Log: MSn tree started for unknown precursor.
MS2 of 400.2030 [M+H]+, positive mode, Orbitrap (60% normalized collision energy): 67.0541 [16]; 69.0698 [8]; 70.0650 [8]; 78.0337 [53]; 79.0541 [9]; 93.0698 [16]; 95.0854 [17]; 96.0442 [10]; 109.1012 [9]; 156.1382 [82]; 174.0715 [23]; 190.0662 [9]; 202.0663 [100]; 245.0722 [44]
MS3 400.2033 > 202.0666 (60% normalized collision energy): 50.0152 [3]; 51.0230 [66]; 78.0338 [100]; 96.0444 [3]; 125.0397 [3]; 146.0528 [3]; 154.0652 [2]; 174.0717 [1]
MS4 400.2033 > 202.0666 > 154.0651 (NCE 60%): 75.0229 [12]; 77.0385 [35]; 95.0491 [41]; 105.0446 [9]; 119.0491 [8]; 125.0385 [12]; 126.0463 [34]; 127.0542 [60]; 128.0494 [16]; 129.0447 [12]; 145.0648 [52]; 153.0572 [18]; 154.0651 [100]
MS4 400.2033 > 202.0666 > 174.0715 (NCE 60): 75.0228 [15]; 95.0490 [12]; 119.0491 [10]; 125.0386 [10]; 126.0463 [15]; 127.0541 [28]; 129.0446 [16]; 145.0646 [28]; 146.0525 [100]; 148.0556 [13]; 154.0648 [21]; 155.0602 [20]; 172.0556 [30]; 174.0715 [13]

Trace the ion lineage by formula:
C22H27FN3O3+ -(C10H18N2O2)-> C12H9FNO+ -(CHFO)-> C11H8N+
C22H27FN3O3+ -(C10H18N2O2)-> C12H9FNO+ -(CO)-> C11H9FN+
- What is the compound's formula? C22H26FN3O3
- Structure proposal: c1c(CNC(=O)N2CCC(C3CCOCC3)C2)ccc(Oc2cccnc2)c1F
